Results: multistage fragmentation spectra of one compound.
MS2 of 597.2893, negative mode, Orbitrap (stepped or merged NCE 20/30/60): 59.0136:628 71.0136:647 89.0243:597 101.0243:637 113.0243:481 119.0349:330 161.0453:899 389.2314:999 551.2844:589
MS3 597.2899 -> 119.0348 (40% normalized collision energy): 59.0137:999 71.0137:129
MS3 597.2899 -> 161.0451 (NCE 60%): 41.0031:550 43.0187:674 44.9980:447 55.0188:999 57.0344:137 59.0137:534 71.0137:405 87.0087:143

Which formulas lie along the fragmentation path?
C30H45O12- -(C26H38O8)-> C4H7O4-
C30H45O12- -(C24H36O7)-> C6H9O5-
Q: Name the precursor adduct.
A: [M+HCOO]-
Q: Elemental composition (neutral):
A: C29H44O10
Q: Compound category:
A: Lipids and lipid-like molecules > Steroids and steroid derivatives > Steroid lactones
Q: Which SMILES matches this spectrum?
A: CC12CCC(OC3OC(CO)C(O)C(O)C3O)CC1(O)CCC1C2CCC2(C)C(C3=CC(=O)OC3)CCC12O
